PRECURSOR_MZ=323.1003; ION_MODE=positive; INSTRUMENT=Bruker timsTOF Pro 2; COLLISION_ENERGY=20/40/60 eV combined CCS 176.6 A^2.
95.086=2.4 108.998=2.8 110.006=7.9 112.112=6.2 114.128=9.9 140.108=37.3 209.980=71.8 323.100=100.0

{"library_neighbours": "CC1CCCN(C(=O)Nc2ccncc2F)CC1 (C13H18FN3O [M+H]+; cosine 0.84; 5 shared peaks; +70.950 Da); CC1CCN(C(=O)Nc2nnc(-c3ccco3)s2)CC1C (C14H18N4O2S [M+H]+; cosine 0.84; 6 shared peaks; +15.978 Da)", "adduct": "[M+H]+", "candidate_formulas": "C14H18N4OS2 (+2.5 ppm), C12H15N6O3P (-4.0 ppm), C18H14N2O4 (-7.2 ppm); 72 CHNOPSFCl formulas within 10 ppm", "formula": "C14H18N4OS2", "fragments": "209.980 C7H4N3OS2+; 140.108 C8H14NO+; 114.128 C7H16N+; 112.112 C7H14N+", "rdbe": "8", "groups": "urea, thiophene, long alkyl chain", "smiles": "O=C(Nc1nnc(-c2ccsc2)s1)N1CCCCCCC1"}
